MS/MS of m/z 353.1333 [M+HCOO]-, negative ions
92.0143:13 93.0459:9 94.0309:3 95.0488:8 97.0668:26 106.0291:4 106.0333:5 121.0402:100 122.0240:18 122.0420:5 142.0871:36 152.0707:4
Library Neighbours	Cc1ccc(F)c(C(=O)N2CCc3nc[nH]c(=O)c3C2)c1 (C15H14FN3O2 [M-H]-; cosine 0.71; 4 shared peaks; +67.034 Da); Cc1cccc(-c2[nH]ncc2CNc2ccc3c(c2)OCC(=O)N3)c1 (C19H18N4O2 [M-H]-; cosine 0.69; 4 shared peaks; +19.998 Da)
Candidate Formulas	C13H19F3N2O3 (+1.0 ppm), C8H20ClF3N6O (+3.8 ppm), C7H20F3N6O2P (+4.4 ppm), C13H22ClF5 (+6.7 ppm), C21H18F2 (-8.3 ppm); 34 CHNOPSFCl formulas within 10 ppm
Formula	C13H19F3N2O3
Fragments	142.0871 C7H12NO2-, 122.0240 C6H4NO2-, 121.0402 C6H5N2O-, 106.0291 C6H4NO-, 97.0668 C6H9O-, 95.0488 C6H7O-, 93.0459 C5H5N2-, 92.0143 C5H2NO-
Smiles	NC(=O)C1CN(C(=O)C2(O)CCCCC2)CC1C(F)(F)F
Instrument	Bruker timsTOF Pro 2
Collision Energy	60 eV
Ccs	171.9
